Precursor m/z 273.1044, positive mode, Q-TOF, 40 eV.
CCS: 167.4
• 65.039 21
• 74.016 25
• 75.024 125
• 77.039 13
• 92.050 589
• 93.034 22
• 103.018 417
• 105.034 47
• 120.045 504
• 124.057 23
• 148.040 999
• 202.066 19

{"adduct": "[M+H]+", "candidate_formulas": "C7H15ClF2N6O (+2.7 ppm), C15H13FN2O2 (+3.7 ppm), C15H16N2OS (-4.4 ppm), C8H10F2N8O (+9.4 ppm); 29 CHNOPSFCl formulas within 10 ppm", "formula": "C15H13FN2O2", "groups": "amide, benzene ring, aryl fluoride", "smiles": "c1cc(C(N)=O)cc(C(=O)Nc2ccc(C)c(F)c2)c1", "name": "N1-(3-fluoro-4-methylphenyl)benzene-1,3-dicarboxamide"}
